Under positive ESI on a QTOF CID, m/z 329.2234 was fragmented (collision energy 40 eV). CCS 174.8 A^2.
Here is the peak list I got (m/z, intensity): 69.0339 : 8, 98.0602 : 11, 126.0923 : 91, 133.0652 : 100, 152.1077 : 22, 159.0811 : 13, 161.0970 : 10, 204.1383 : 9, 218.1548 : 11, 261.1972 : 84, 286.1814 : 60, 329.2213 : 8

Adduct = [M+H]+
Precursor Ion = C20H29N2O2+
Formula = C20H28N2O2
Smiles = O=C(C1CC1)N1CCCN(CCCc2ccc3c(c2)CCO3)CC1
